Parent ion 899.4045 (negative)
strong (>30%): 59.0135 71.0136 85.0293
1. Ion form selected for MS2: [M+Cl]-
2. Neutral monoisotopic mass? 864.4355
3. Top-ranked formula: C41H68O19
4. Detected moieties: ester; alcohol
5. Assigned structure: C=CC(C)(O)CCC=C(C)CCC=C(C)COC1OC(C)C(OC2OC(C)C(OC3OC(C)C(OC4OC(C)C(OC(C)=O)C(O)C4O)C(O)C3O)C(O)C2O)C(O)C1O
6. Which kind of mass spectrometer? Orbitrap ID-X
7. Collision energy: 60% (normalized)
